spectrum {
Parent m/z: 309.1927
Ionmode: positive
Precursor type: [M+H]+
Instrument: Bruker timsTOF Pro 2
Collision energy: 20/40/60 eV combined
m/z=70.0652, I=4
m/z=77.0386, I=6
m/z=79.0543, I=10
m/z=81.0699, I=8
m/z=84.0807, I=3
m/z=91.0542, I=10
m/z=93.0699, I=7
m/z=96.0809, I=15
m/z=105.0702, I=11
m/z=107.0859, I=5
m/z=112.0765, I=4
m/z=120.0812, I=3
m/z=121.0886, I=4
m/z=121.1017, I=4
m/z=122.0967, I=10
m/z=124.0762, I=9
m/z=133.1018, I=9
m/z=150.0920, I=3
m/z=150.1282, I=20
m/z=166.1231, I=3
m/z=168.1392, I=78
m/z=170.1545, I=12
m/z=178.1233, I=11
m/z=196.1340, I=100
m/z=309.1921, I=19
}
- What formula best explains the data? C15H24N4O3
- Suggested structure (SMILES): Cc1nonc1CNC(=O)N1CCCC(CC2CCOC2)C1
